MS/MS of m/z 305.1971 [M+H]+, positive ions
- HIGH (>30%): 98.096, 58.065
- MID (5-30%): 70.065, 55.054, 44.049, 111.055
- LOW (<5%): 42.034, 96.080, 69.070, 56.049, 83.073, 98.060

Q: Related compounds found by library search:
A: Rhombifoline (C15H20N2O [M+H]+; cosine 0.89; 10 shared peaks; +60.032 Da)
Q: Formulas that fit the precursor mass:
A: C16H24N4O2 (-0.3 ppm), C16H32OS2 (+1.2 ppm), C11H25ClN8 (+2.5 ppm), C11H24F4N4O (+3.9 ppm), C13H25FN4O3 (-4.1 ppm); 8 CHNOPSFCl formulas within 5 ppm
Q: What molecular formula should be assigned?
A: C16H24N4O2
Q: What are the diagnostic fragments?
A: 70.065 = pyrrolinium (proline/pyrrolidine immonium)
Q: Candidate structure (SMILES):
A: Cc1cnc(OC2CCN(CC3CC(=O)N(C)C3)CC2)nc1
Q: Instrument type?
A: Orbitrap ID-X
Q: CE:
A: 60% (normalized)
